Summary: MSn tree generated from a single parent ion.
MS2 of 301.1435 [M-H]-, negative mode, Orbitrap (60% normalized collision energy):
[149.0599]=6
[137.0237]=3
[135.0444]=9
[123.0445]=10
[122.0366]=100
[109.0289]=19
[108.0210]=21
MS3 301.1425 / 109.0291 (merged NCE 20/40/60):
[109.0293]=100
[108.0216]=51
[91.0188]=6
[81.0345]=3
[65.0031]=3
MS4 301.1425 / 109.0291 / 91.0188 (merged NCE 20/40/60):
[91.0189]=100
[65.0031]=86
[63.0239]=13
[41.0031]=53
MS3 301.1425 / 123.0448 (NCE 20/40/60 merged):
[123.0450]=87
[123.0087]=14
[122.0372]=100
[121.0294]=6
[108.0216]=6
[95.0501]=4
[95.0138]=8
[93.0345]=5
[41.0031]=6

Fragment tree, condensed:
C18H21O4-, minus C12H16O2 gives C6H5O2-, minus H2O gives C6H3O-
C18H21O4-, minus C11H14O2 gives C7H7O2-
Formula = C18H22O4
Class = Lignans, neolignans and related compounds / Dibenzylbutane lignans
Smiles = CC(Cc1ccc(O)c(O)c1)C(C)Cc1ccc(O)c(O)c1
Name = Masoprocol
